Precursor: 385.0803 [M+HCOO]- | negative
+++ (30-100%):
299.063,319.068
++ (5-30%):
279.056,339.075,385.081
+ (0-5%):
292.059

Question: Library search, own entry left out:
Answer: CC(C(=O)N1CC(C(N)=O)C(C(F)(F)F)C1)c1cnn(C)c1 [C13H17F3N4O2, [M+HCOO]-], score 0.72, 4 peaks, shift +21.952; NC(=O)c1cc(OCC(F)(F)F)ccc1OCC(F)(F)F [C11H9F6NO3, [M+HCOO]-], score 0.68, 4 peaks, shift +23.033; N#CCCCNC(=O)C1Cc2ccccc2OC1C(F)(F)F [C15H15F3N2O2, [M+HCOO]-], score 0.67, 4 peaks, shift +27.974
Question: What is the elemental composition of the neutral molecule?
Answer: C11H15F3N4O3S
Question: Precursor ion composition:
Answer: C12H16F3N4O5S-
Question: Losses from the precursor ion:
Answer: CH2O2 (formic acid from the adduct) to 339.075
Question: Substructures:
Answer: amide; sulfonamide; pyrrolidine; pyrazole; trifluoromethyl
Question: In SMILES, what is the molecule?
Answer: CC1CN(S(=O)(=O)c2cnn(CC(F)(F)F)c2)CC1C(N)=O
Question: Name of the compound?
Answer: (3S,4S)-4-methyl-1-{[1-(2,2,2-trifluoroethyl)-1H-pyrazol-4-yl]sulfonyl}pyrrolidine-3-carboxamide
Question: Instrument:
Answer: Bruker timsTOF Pro 2
Question: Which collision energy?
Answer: 20 eV
Question: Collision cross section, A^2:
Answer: 172.5
